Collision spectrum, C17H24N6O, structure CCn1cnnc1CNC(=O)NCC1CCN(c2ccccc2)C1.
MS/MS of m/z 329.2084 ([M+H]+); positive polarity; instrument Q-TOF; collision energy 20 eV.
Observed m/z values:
{"MZ": [98.0725, 110.0718, 127.0988, 153.0778, 160.1127, 177.1393, 203.1189, 329.2096], "intensity": [4, 5, 100, 85, 5, 93, 24, 29], "annotation": ["C4H8N3+", "C5H8N3+", "C5H11N4+", "C6H9N4O+", "C11H14N+", "C11H17N2+", "C12H15N2O+", "C17H25N6O+"]}
Collision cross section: 171.5
